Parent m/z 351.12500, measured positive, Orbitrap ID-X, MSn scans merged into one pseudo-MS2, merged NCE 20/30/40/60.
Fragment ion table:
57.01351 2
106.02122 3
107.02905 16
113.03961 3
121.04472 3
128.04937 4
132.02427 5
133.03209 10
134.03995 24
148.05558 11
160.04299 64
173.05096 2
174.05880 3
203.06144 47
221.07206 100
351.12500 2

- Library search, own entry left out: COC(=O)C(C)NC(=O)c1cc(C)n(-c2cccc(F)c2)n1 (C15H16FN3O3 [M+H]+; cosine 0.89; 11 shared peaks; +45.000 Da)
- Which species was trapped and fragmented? [M+H]+
- Which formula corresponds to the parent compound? C19H15FN4O2
- Can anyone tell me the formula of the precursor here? C19H16FN4O2+
- What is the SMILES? Cc1cc(C(=O)Nc2ccc3c(c2)C(=O)NC3)nn1-c1ccc(F)cc1
